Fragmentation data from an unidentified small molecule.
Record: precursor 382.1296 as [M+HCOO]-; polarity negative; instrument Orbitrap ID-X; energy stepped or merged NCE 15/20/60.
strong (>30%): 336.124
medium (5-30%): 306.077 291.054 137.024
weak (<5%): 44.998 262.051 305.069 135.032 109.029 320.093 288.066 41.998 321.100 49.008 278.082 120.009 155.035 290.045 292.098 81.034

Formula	C20H19NO4
Smiles	C(=O)(Nc1ccc2ccccc2c1)c1cc(OC)c(OC)c(OC)c1
